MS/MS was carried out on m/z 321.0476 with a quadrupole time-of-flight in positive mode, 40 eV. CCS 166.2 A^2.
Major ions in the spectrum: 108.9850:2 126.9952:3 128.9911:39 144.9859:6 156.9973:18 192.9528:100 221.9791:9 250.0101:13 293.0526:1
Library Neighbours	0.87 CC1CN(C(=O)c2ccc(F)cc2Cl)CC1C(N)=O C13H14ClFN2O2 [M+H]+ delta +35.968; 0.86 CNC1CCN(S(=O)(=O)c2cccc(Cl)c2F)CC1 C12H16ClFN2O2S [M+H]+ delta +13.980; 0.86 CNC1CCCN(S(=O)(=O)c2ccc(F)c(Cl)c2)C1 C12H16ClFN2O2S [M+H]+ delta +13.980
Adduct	[M+H]+
Candidate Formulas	C13H9F5N2S (-1.1 ppm), C12H14ClFN2O3S (+1.7 ppm), C10H16ClF3N2S2 (+2.4 ppm), C11H11F2N2O5P (+9.2 ppm), C8H16Cl2FN4O2P (+9.8 ppm); 96 CHNOPSFCl formulas within 10 ppm
Formula	C12H14ClFN2O3S
Fragments	250.0101 C9H10ClFNO2S+, 221.9791 C7H6ClFNO2S+, 192.9528 C6H3ClFO2S+
Smiles	CC1C(=O)NCCCN1S(=O)(=O)c1cc(Cl)ccc1F
